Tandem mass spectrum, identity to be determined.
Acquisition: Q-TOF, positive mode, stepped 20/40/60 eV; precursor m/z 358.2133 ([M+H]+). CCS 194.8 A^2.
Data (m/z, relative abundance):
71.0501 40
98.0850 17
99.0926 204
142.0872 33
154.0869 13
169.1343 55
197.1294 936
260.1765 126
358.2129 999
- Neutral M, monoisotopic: 357.2052
- Composition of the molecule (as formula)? C20H27N3O3
- Candidate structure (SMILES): O=C(CN1CCN(C(=O)C2CCCO2)CC1)N1CCc2ccccc2C1
